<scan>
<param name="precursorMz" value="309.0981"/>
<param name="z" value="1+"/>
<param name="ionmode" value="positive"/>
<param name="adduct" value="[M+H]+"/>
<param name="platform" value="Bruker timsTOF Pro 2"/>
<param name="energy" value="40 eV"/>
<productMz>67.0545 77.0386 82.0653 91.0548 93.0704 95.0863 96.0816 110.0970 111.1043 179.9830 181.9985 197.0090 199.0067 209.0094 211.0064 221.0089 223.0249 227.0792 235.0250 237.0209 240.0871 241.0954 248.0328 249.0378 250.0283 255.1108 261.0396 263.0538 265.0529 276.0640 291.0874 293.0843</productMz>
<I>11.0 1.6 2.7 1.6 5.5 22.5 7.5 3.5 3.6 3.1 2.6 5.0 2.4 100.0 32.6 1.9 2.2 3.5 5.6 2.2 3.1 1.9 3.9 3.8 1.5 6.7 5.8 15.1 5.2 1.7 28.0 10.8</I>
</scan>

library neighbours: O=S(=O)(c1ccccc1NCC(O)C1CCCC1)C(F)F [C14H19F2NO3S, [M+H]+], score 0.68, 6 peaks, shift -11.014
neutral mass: 308.0903
formula: C13H16ClF3N2O
fragments: 291.0874 C13H15ClF3N2+, 263.0538 C11H11ClF3N2+, 209.0094 C7H5ClF3N2+, 95.0863 C7H11+, 67.0545 C5H7+
neutral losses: H2O (water) to 291.0874
rdbe: 5
groups: alcohol, pyridine, pyrrolidine, trifluoromethyl, aryl chloride
smiles: CC(C)(O)C1CCCN1c1ncc(C(F)(F)F)cc1Cl
